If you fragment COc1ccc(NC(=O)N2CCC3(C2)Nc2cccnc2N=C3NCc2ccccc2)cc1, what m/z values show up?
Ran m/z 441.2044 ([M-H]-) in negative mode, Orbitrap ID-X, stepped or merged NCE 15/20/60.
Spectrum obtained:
(292.1568,999);(249.1134,164);(187.0978,233);(185.0823,134);(183.0666,36);(172.0619,28);
(144.0559,40);(118.0403,68)
